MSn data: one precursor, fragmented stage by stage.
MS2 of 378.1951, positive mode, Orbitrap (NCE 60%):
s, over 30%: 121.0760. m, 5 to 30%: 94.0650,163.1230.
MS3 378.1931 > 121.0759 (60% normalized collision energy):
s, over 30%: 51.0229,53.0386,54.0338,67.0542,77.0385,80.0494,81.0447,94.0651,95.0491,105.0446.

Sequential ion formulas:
C18H28N5O2S+ -(C11H19N3O2S)-> C7H9N2+
ADDUCT	[M+NH4]+
FORMULA	C18H24N4O2S
SMILES	CC(C)(c1ccccc1)c1nnc(NC(=O)N2CCCC(CO)C2)s1
